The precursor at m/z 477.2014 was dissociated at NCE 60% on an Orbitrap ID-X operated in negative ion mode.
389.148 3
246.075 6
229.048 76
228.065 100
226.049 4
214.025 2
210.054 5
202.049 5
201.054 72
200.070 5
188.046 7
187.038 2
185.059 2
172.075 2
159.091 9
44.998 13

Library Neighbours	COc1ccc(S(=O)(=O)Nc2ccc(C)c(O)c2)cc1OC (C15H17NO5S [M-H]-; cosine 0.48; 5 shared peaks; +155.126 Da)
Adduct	[M+HCOO]-
Formula	C26H28N2O4
Precursor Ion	C27H29N2O6-
Class	Phenylpropanoids and polyketides / Coumarins and derivatives
Groups	amide; benzene ring; indole
Smiles	Cc1cc(=O)oc2cc(OC(C)C)c(CCC(=O)NCCc3c[nH]c4ccccc34)cc12
Name	N-[2-(1H-indol-3-yl)ethyl]-3-[4-methyl-2-oxo-7-(propan-2-yloxy)-2H-chromen-6-yl]propanamide
